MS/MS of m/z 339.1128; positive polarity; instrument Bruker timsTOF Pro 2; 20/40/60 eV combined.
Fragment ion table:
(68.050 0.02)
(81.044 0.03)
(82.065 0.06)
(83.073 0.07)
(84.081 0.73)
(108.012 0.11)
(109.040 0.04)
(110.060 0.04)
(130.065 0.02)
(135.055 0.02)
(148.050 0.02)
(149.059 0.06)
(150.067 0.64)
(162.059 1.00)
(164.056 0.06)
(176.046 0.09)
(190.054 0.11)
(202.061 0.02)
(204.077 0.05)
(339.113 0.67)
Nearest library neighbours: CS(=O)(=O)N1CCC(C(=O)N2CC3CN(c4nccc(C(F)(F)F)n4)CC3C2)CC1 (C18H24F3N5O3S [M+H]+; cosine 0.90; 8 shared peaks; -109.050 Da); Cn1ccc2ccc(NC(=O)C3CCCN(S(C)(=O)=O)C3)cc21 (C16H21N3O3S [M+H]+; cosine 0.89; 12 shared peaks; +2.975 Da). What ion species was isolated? [M+H]+. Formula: C14H18N4O4S. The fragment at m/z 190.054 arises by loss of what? C7H7N3O. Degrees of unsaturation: 8. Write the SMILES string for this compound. Cc1noc2ncc(NC(=O)C3CCCN(S(C)(=O)=O)C3)cc12. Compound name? 1-methanesulfonyl-N-{3-methyl-[1,2]oxazolo[5,4-b]pyridin-5-yl}piperidine-3-carboxamide.
